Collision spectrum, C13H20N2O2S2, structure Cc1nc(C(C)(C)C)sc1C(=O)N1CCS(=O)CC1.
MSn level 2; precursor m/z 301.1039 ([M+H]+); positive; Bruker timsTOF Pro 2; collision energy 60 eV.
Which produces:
70.9951[20], 84.0811[17], 100.0216[19], 101.0422[24], 126.0374[13], 139.0461[12], 140.0533[24], 141.0611[13], 154.0691[100], 168.0850[14], 169.0927[18], 182.0642[19]
Ion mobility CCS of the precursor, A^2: 170.0
